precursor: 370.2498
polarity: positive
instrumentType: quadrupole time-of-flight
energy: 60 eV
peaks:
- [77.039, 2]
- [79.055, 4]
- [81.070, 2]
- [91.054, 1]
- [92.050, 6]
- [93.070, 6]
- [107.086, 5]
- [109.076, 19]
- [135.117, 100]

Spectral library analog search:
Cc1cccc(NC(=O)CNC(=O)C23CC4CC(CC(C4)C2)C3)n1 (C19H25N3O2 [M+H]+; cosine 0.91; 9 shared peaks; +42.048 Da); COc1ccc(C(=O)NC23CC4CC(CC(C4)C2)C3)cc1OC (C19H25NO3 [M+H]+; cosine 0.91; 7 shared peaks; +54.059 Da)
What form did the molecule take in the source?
[M+H]+
Neutral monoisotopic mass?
369.2416
Which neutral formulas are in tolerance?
C17H34F3N3S (-0.1 ppm), C16H37Cl2N5 (-0.2 ppm), C22H31N3O2 (+2.4 ppm), C17H37FNO4P (-5.1 ppm), C15H36N3O5P (+8.8 ppm); 32 CHNOPSFCl formulas within 10 ppm
Which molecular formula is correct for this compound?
C22H31N3O2
Structure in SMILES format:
Cc1cccc(NC(=O)C(NC(=O)C23CC4CC(CC(C4)C2)C3)C(C)C)n1
Compound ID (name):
2-[(adamantan-1-yl)formamido]-3-methyl-N-(6-methylpyridin-2-yl)butanamide
